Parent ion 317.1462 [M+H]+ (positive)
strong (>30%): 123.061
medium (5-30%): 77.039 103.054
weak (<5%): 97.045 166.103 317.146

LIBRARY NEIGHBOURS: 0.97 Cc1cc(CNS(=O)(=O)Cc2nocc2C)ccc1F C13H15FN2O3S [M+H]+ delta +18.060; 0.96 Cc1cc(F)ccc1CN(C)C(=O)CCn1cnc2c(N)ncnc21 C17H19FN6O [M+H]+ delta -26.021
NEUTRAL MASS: 316.1387
CANDIDATE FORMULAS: C18H18F2N2O (+0.6 ppm), C13H16N8O2 (-2.2 ppm), C21H17FN2 (+4.3 ppm), C14H27Cl2FO2 (+5.4 ppm), C13H24F3O3P (-8.2 ppm); 43 CHNOPSFCl formulas within 10 ppm
FORMULA: C18H18F2N2O
DIAGNOSTIC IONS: 77.039 = phenyl
SMILES: Cc1cc(CNC2CCN(c3ccccc3F)C2=O)ccc1F
INSTRUMENT: Bruker timsTOF Pro 2
COLLISION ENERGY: stepped 20/40/60 eV
CCS: 178.3
